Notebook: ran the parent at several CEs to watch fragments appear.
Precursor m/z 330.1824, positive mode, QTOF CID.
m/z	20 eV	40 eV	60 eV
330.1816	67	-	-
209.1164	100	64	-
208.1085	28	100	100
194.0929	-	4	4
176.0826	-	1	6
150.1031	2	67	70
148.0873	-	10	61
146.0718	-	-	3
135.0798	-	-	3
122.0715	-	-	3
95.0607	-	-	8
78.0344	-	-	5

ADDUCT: [M+H]+
FORMULA: C18H23N3O3
SMILES: COC(=O)C1CCn2c(nnc2C(C)Oc2cccc(C)c2C)C1
